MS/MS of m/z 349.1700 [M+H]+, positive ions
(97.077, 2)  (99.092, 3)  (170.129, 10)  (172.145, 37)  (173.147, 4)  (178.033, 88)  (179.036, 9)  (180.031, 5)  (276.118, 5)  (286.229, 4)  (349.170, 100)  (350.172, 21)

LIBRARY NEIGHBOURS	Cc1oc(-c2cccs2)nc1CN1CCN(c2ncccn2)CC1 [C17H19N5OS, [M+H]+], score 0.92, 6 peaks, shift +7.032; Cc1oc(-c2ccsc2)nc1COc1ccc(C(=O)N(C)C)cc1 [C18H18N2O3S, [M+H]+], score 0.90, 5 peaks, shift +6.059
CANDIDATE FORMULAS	C25H20N2 (+0.2 ppm), C17H24N4O2S (+2.1 ppm), C9H23ClF2N8O2 (+7.7 ppm), C15H23F3N4S (+9.1 ppm); 57 CHNOPSFCl formulas within 10 ppm
FORMULA	C17H24N4O2S
PRECURSOR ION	C17H25N4O2S+
FRAGMENTS	276.118 C14H18N3OS+; 178.033 C9H8NOS+; 172.145 C8H18N3O+; 170.129 C8H16N3O+; 99.092 C5H11N2+
SMILES	CCNC(=O)CN1CCN(Cc2nc(-c3ccsc3)oc2C)CC1
NAME	N-ethyl-2-(4-{[5-methyl-2-(thiophen-3-yl)-1,3-oxazol-4-yl]methyl}piperazin-1-yl)acetamide
INSTRUMENT	Bruker timsTOF Pro 2
COLLISION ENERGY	20 eV
CCS	186.8
